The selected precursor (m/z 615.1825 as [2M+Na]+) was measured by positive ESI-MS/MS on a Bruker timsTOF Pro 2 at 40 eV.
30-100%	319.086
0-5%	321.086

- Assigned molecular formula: C17H13FN2O2
- Which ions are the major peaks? 319.086 C17H13FN2NaO2+
